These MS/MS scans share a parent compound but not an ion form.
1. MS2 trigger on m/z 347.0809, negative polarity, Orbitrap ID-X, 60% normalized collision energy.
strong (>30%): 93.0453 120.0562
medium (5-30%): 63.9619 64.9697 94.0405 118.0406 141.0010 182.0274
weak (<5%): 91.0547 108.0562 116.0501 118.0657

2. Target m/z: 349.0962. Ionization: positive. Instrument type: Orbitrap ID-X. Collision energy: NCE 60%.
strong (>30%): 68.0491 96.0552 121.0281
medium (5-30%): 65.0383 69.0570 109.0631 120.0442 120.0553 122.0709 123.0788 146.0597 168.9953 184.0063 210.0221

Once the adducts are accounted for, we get 348.0882 from 347.0809 as [M-H]-; 348.0889 from 349.0962 as [M+H]+.
Molecular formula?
C15H16N4O4S
For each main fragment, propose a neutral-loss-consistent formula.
from the [M-H]- precursor, 182.0274 C8H8NO2S-; 141.0010 C6H5O2S-; 120.0562 C6H6N3-; 93.0453 C5H5N2-; 63.9619 O2S-
Resolved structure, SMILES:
O=C(O)c1ccccc1S(=O)(=O)N1CCN(c2cnccn2)CC1
